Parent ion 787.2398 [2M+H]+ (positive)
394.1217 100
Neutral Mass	393.1147
Formula	C21H19N3O3S
Fragments	394.1217 C21H20N3O3S+
Instrument	Bruker timsTOF Pro 2
Collision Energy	20 eV
Ccs	274.7
